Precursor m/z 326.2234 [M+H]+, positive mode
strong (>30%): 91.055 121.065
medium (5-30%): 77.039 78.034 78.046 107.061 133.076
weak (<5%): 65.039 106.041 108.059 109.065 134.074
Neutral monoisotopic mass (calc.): 325.2154
Possible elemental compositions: C20H27N3O (+2.2 ppm), C18H32NO2P (-2.9 ppm), C10H28FN9S (-3.4 ppm), C14H32ClN3O3 (+8.9 ppm), C13H32N3O4P (+9.5 ppm); 16 CHNOPSFCl formulas within 10 ppm
What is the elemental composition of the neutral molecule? C20H27N3O
Note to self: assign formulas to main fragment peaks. 121.065 C8H9O+, 107.061 C6H7N2+, 91.055 C7H7+
Structure, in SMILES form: CCC(NC1CCN(c2ccccn2)CC1)c1cccc(OC)c1
Which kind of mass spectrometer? Bruker timsTOF Pro 2
Collision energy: 60 eV
CCS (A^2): 178.3
